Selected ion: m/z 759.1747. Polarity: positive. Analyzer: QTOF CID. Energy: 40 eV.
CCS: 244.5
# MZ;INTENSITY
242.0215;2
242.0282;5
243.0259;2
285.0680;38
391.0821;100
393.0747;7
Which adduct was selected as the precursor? [2M+Na]+
Neutral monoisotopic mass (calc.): 368.0919
Based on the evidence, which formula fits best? C16H15F3N4OS
